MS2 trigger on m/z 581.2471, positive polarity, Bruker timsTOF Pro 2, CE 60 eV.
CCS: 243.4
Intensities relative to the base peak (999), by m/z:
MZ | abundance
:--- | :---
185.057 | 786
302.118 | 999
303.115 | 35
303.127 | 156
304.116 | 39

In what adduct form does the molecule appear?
[2M+Na]+
Calc. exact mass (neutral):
279.1293
Annotated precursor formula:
C30H42N2NaO4S2+
Assigned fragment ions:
302.118 C15H21NNaO2S+, 185.057 C10H10NaO2+
Label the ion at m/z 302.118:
C15H21NNaO2S+
Which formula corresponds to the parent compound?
C15H21NO2S
Unsaturation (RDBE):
6
Detected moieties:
amide; phenol; thioether; benzene ring
Top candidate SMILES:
CC(C)c1ccc(O)c(C(=O)N2CCCSCC2)c1
